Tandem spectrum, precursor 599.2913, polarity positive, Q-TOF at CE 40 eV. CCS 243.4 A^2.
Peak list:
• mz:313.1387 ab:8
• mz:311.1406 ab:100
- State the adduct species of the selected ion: [2M+Na]+
- Neutral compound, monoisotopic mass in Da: 288.1508
- Write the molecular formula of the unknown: C13H24N2O3S
